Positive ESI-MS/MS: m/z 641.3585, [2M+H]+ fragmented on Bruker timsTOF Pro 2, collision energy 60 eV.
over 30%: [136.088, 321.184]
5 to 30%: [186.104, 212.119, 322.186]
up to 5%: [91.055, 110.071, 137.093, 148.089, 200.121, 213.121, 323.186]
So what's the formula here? C18H20N6. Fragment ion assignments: 321.184 C18H21N6+; 212.119 C13H14N3+; 186.104 C11H12N3+; 136.088 C7H10N3+. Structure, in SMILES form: Cc1ccnc(N2CCn3c(CCc4ccccc4)nnc3C2)n1.
